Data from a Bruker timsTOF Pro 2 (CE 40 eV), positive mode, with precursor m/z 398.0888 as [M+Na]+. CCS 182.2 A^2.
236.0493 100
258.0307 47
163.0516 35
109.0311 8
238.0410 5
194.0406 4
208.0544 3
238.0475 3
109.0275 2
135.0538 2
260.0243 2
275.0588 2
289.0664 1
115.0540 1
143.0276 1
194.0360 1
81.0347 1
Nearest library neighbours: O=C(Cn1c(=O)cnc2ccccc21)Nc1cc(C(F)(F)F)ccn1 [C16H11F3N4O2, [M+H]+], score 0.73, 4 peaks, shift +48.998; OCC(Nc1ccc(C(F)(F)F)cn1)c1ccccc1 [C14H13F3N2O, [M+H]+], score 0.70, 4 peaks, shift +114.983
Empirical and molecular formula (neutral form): C16H17N5O4S
Give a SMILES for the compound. Cc1occc1-c1nnc(SCC(=O)NC(=O)NCc2ccco2)n1C
Chemical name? 1-[(furan-2-yl)methyl]-3-(2-{[4-methyl-5-(2-methylfuran-3-yl)-4H-1,2,4-triazol-3-yl]sulfanyl}acetyl)urea
